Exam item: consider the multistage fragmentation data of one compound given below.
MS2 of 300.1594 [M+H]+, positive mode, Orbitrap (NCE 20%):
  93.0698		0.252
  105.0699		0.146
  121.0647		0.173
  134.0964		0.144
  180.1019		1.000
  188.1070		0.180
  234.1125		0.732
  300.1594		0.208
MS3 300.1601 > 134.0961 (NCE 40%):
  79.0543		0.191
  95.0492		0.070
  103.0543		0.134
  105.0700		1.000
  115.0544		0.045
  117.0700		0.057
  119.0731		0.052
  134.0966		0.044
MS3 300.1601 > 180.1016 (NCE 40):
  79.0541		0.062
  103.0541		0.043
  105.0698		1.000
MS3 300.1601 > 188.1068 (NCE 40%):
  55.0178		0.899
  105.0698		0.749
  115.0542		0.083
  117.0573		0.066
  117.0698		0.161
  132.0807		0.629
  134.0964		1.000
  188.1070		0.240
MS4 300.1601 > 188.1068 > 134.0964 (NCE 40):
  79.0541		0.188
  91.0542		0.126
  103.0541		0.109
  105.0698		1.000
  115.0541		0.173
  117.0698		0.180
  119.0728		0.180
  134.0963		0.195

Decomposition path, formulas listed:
C18H22NO3+ -(C9H10O3)-> C9H12N+
C18H22NO3+ -(C8H8O)-> C10H14NO2+
C18H22NO3+ -(C6H8O2)-> C12H14NO+ -(C3H2O)-> C9H12N+
1. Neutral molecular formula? C18H21NO3
2. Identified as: 2-(1-{bicyclo[2.2.1]hept-5-en-2-yl}-N-(2-phenylethyl)formamido)acetic acid
3. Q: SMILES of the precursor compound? O=C(O)CN(CCc1ccccc1)C(=O)C1CC2C=CC1C2
